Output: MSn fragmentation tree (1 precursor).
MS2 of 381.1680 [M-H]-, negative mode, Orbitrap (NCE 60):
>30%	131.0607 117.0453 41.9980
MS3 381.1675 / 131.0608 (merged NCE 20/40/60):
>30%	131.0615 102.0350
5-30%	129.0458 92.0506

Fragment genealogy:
C19H21N6O3-, minus C11H14N4O3 gives C8H7N2-
Which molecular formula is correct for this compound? C19H22N6O3
Resolved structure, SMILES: Cn1c(N2CCC(NC(=O)Cn3cnc4ccccc43)C2)cc(=O)n(C)c1=O
